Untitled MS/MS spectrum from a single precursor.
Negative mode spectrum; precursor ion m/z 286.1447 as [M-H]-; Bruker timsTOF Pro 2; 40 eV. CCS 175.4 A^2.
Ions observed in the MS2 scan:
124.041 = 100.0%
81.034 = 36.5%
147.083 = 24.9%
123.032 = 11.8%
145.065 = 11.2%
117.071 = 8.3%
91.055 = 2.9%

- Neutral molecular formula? C17H21NO3
- Which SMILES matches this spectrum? Cc1ccc(CC(CO)CNC(=O)c2ccoc2C)cc1
